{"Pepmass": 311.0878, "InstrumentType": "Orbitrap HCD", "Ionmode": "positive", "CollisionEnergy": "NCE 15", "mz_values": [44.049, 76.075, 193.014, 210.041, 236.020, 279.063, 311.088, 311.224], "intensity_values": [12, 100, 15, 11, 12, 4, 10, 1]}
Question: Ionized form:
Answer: [M+H]+
Question: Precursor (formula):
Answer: C14H19N2O2S2+
Question: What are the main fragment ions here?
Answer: 236.020 C11H10NOS2+; 210.041 C10H12NS2+; 193.014 C10H9S2+; 76.075 C3H10NO+; 44.049 C2H6N+
Question: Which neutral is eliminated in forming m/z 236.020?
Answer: C3H9NO
Question: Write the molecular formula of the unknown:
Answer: C14H18N2O2S2
Question: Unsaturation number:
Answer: 7
Question: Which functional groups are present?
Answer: methoxy, urea, thiophene
Question: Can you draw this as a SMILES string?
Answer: COCCNC(=O)NCCc1ccc(-c2cccs2)s1
Question: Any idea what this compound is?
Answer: 1-(2-{[2,2'-bithiophene]-5-yl}ethyl)-3-(2-methoxyethyl)urea
